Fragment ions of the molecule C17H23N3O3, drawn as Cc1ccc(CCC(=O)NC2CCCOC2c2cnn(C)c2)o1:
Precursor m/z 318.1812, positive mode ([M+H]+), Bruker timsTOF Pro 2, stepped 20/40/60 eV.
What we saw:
# LARGE (over 30%)
165.103, 95.061
# MEDIUM (5 to 30%)
95.050, 137.071, 109.076, 182.130
# SMALL (up to 5%)
318.182, 164.119
Collision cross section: 169.2
